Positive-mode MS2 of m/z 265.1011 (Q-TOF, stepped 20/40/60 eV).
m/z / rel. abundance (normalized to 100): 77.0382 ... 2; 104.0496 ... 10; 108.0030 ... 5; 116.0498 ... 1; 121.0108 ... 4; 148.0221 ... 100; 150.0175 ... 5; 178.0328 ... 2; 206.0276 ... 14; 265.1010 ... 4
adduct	[M+H]+
formula	C13H16N2O2S
smiles	O(CC(=O)NC(C)C)Cc1nc2ccccc2s1
